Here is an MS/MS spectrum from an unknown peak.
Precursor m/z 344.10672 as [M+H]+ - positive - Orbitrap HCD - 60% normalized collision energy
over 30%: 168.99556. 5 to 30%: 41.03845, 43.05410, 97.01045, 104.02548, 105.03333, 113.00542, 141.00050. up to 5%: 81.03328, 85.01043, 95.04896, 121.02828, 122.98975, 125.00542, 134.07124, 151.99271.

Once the [M+H]+ adduct is accounted for, M = 344.10672 - 1.0073 = 343.0994 Da.
Tolerance 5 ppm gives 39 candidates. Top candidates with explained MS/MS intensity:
C10H17N9OS2 -0.9 ppm, 93%
C17H17N3O3S +1.1 ppm, 100%
C14H18FN3O4S -2.2 ppm, 100%
C15H22NO4PS -3.7 ppm, 99%
C16H22ClNO3S -4.2 ppm, 99%
Tied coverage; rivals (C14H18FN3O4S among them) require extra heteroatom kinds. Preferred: C17H17N3O3S, +1.1 ppm, RDBE 11.
Going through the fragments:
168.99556 C7H5O3S+, loss of C10H13N3
141.00050 C6H5O2S+, loss of C11H13N3O
113.00542 C5H5OS+, loss of C12H13N3O2
104.02548 C7H4O+, loss of C10H14N3O2S
97.01045 C5H5S+, loss of C12H13N3O3
Match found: C17H17N3O3S / c1ccc(C(=O)Nc2nc3ccccc3[nH]2)c(S(=O)(=O)CCC)c1
